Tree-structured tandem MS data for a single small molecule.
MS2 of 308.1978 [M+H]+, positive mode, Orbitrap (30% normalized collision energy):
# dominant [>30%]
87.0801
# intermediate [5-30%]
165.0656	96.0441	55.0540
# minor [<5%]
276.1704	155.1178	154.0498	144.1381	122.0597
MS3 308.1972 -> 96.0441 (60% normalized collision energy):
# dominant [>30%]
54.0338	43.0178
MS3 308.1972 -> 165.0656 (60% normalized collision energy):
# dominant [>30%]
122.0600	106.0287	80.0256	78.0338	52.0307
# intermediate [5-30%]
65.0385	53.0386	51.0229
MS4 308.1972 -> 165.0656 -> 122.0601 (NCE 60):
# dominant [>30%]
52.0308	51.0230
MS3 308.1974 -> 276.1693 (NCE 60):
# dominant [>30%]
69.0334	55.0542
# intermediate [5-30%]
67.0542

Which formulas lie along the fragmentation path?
C16H26N3O3+ -(C11H20N2O2)-> C5H6NO+
C16H26N3O3+ -(C8H17NO)-> C8H9N2O2+ -(CHNO)-> C7H8NO+
C16H26N3O3+ -(CH4O)-> C15H22N3O2+
Formula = C16H25N3O3
Smiles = CC(C)(COC)C(=O)N1CCCC(c2noc(C3CC3)n2)C1
